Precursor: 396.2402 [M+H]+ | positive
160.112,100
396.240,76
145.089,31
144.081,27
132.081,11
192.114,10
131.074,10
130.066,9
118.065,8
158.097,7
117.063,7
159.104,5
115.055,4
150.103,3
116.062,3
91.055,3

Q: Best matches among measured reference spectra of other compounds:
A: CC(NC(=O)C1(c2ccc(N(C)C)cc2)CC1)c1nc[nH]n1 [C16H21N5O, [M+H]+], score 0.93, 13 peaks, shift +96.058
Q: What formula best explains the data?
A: C22H29N5O2
Q: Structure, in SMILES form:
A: CC(=O)NC1CN(C(=O)C2(c3ccc(N(C)C)cc3)CC2)CC1c1nccn1C
Q: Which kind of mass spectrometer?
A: Bruker timsTOF Pro 2
Q: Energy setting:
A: stepped 20/40/60 eV
Q: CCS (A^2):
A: 197.2
